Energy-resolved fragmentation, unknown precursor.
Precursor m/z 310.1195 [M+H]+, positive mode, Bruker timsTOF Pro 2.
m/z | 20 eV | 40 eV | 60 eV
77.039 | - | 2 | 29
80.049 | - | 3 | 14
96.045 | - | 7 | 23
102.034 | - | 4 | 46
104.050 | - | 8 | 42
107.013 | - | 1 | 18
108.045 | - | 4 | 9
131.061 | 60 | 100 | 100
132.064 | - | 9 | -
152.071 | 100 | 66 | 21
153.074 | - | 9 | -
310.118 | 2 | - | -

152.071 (C8H10NO2+) is most intense at low collision energy but is overtaken by 131.061 (C8H7N2+) at high collision energy.
1. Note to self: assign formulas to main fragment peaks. 152.071 C8H10NO2+; 131.061 C8H7N2+; 107.013 C6H3O2+; 104.050 C7H6N+; 102.034 C7H4N+; 96.045 C5H6NO+; 80.049 C5H6N+; 77.039 C6H5+
2. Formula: C17H15N3O3
3. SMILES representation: N#Cc1cccc(NCC(=O)Nc2ccc3c(c2)OCCO3)c1
